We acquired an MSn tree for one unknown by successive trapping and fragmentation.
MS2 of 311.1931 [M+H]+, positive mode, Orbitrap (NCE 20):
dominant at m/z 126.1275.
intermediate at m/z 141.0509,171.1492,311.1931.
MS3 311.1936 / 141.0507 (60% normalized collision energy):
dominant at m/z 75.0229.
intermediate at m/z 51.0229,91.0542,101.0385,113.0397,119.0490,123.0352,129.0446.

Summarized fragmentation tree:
C17H25F2N2O+, minus C9H18N2O gives C8H7F2+
Top-ranked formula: C17H24F2N2O
Connectivity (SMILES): CC(NC(=O)C(N)CC1CCCCC1)c1ccc(F)c(F)c1
